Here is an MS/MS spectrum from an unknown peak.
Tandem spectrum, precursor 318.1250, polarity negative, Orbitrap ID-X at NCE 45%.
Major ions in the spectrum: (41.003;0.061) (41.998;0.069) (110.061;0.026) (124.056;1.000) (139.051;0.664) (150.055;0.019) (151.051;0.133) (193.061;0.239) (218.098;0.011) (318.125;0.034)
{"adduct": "[M-H]-", "formula": "C16H18FN3O3", "smiles": "Cc1ccc(NC(=O)CCc2c(C)[nH]c(=O)n(C)c2=O)cc1F"}
